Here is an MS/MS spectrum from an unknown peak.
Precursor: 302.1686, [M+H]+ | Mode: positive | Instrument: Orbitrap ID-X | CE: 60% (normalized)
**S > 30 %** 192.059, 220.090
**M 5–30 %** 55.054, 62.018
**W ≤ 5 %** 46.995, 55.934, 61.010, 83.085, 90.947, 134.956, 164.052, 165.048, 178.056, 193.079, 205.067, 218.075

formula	C17H23N3S
smiles	CN(c1ncnc2sc3c(c12)CCCC3)C1CCCCC1
name	GNF-Pf-4654
